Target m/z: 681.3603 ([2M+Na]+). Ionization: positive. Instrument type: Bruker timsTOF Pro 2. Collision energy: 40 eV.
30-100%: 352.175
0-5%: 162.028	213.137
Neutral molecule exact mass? 329.1852. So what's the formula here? C17H23N5O2. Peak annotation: 352.175 C17H23N5NaO2+, 162.028 C5H5N3NaO2+. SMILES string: Cn1cnn(CC(=O)N(CC2CCCCC2)c2ccccn2)c1=O.
